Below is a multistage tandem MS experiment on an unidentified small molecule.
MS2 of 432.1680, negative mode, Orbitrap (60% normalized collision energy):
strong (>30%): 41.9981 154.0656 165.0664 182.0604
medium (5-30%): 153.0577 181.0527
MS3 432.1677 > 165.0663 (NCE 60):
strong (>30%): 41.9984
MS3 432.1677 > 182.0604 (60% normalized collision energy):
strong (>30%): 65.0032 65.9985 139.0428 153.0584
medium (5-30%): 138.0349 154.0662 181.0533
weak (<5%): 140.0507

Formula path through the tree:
C23H22N5O4- -(C15H13N3O2)-> C8H9N2O2-
Adduct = [M-H]-
Formula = C23H23N5O4
Smiles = Cc1ccc(-c2cc(C(=O)NCC3CCCC34NC(=O)NC4=O)c3c(C)noc3n2)cc1
